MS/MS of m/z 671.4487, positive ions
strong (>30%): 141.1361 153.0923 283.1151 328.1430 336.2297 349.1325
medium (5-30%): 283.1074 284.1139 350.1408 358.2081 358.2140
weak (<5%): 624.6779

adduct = [2M+H]+
formula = C18H29N3O3
smiles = COCCC(NC(=O)N1CCN2CCCCC2C1)c1ccc(C)o1
instrument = Bruker timsTOF Pro 2
collision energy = 40 eV
ccs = 259.9
